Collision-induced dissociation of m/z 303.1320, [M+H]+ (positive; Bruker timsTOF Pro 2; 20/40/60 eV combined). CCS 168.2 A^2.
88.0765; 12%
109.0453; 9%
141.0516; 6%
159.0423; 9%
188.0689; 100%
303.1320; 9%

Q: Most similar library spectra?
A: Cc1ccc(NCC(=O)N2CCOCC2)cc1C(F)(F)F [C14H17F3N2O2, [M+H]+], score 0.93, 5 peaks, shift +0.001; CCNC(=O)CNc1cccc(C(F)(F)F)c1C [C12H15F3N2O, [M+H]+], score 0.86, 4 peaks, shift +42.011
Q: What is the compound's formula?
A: C14H17F3N2O2
Q: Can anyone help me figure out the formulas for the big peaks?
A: 188.0689 C9H9F3N+; 159.0423 C8H6F3+; 88.0765 C4H10NO+
Q: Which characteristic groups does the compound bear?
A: amide, aniline nitrogen, benzene ring, morpholine, trifluoromethyl
Q: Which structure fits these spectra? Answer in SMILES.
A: Cc1ccc(C(F)(F)F)cc1NCC(=O)N1CCOCC1
